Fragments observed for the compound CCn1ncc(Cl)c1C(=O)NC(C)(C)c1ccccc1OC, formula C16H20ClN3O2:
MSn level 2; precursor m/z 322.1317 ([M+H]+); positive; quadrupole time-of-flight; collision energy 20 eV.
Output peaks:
S (> 30 %) | 174.0432 [C6H9ClN3O+],322.1317 [C16H21ClN3O2+]
M (5–30 %) | 128.9854 [C4H2ClN2O+],146.0120 [C4H5ClN3O+]
CCS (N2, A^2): 174.5
